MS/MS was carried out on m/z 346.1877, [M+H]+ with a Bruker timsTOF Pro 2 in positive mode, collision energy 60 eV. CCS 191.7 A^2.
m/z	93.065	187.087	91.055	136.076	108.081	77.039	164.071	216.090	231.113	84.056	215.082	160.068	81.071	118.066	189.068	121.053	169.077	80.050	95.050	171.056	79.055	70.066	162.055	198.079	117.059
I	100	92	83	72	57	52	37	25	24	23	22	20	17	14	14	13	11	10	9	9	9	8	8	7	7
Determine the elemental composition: C17H23N5O3. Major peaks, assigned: 216.090 C10H10N5O+; 187.087 C11H11N2O+; 164.071 C9H10NO2+; 136.076 C8H10NO+; 108.081 C7H10N+. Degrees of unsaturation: 9. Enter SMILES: COC1CC(c2nncn2C)N(C(=O)c2cc(O)nc(C(C)C)c2)C1. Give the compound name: 4-[(2S,4R)-4-methoxy-2-(4-methyl-4H-1,2,4-triazol-3-yl)pyrrolidine-1-carbonyl]-6-(propan-2-yl)pyridin-2-ol.
